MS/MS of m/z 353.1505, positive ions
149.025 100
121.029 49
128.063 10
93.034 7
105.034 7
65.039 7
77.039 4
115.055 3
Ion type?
[M+H]+
Neutral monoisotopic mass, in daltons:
352.1423
Formula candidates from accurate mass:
C16H27F2O2PS (-1.5 ppm), C20H20N2O4 (+2.6 ppm), C14H21N6O3P (+5.5 ppm), C10H22Cl2N10 (+7.5 ppm); 72 CHNOPSFCl formulas within 10 ppm
What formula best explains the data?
C20H20N2O4
MS2 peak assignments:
149.025 C8H5O3+; 128.063 C10H8+; 121.029 C7H5O2+; 105.034 C7H5O+; 93.034 C6H5O+; 77.039 C6H5+
The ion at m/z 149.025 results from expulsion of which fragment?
C12H16N2O
SMILES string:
NC(=O)C1(c2ccccc2)CCN(C(=O)c2ccc(C(=O)O)cc2)CC1
Instrument:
Bruker timsTOF Pro 2
Energy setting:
60 eV
CCS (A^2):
187.2
